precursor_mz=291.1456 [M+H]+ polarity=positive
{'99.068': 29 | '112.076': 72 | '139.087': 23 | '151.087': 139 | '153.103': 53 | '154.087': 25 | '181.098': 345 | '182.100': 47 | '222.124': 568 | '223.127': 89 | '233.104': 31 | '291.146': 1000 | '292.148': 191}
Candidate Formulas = C14H18N4O3 (+1.5 ppm), C13H23ClN2O3 (-4.8 ppm), C13H22O7 (+6.1 ppm), C12H15FN8 (-7.1 ppm); 18 CHNOPSFCl formulas within 10 ppm
Formula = C14H18N4O3
Smiles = CC1CN(Cc2ccon2)CC(c2nc(C3CC3)no2)O1
Instrument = Bruker timsTOF Pro 2
Collision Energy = 20 eV
Ccs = 162.7
